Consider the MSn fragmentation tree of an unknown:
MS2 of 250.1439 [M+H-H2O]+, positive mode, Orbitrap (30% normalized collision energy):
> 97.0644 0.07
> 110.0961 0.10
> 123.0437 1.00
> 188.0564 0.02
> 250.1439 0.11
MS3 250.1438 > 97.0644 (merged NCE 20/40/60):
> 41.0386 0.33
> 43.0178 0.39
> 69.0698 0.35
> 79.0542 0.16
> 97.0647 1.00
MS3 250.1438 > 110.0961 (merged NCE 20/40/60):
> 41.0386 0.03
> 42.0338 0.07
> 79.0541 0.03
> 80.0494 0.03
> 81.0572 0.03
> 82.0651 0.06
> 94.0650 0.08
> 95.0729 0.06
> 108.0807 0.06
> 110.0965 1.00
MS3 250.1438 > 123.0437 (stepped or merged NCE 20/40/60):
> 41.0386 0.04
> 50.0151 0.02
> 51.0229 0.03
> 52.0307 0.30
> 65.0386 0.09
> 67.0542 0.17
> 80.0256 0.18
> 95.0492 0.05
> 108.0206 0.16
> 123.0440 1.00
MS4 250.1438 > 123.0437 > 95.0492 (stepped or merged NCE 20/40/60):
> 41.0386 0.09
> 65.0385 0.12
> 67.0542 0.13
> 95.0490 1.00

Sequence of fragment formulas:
C14H20NO3+ -(C8H11NO2)-> C6H9O+
C14H20NO3+ -(C7H8O3)-> C7H12N+
C14H20NO3+ -(C7H13NO)-> C7H7O2+ -(CO)-> C6H7O+
Formula: C14H21NO4
Smiles: CCc1occc1C(=O)N(C)CC1(O)CCOCC1
Name: 2-ethyl-N-[(4-hydroxyoxan-4-yl)methyl]-N-methylfuran-3-carboxamide
